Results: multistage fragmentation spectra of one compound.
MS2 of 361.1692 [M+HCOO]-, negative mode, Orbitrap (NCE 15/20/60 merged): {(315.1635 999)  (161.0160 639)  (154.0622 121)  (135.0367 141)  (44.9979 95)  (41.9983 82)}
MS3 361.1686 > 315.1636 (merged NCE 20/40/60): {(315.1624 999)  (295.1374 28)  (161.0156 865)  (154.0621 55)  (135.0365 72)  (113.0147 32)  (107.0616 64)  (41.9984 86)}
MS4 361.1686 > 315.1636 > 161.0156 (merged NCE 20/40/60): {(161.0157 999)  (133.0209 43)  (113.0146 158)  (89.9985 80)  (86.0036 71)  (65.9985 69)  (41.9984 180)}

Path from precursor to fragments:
C18H22FN4O3- -(CH2O2)-> C17H20FN4O- -(C9H18N2)-> C8H2FN2O-
Question: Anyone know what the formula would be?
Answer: C17H21FN4O
Question: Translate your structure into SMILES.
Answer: N#Cc1cc(NC(=O)N2CCC(CN3CCCC3)C2)ccc1F
